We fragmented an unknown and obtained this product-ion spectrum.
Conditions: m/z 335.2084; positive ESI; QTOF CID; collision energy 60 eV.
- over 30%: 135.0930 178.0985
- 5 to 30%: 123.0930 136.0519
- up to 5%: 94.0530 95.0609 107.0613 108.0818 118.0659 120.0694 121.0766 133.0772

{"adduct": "[M+H]+", "neutral_mass": "334.2005", "precursor_ion": "C17H27N4O3+", "fragments": "178.0985 C9H12N3O+, 136.0519 C6H6N3O+, 135.0930 C8H11N2+, 123.0930 C7H11N2+, 120.0694 C7H8N2+, 107.0613 C6H7N2+", "formula": "C17H26N4O3", "rdbe": "7", "groups": "urea; morpholine; imidazole", "smiles": "O=C(NCc1cnc2n1CCCC2)N1CCOC2(CCOCC2)C1"}
